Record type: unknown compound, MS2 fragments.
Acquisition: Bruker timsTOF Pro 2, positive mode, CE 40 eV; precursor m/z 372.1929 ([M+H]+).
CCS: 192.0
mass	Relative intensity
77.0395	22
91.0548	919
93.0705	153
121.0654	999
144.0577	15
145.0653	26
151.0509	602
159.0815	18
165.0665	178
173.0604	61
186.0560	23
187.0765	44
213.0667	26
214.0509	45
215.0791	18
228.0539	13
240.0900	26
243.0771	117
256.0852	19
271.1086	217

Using [M+H]+, the arithmetic 372.1929 - 1.0073 gives 371.1856 Da for M.
Candidates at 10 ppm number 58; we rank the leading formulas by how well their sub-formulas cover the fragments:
C20H25N3O4 +3.0 ppm, 100%
C18H22FN7O -3.7 ppm, 99%
C13H25N9O2S +1.2 ppm, 96%
Fragment-based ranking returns C20H25N3O4; error = +3.0 ppm, RDBE = 10.
With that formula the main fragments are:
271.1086 C15H15N2O3+, loss of C5H11NO
165.0665 C8H9N2O2+, loss of C12H17NO2
151.0509 C7H7N2O2+, loss of C13H19NO2
121.0654 C8H9O+, loss of C12H17N3O3
91.0548 C7H7+, loss of C13H19N3O4; benzyl/tropylium
Cleaved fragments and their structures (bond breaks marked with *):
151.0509 *C(=O)c1cc2n(n1)CCCO2
121.0654 *Cc1ccccc1OC
91.0548 *Cc1ccccc1*
These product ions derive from c1(C(=O)N2CCC(OCc3ccccc3OC)CC2)cc2n(n1)CCCO2, molecular formula C20H25N3O4.
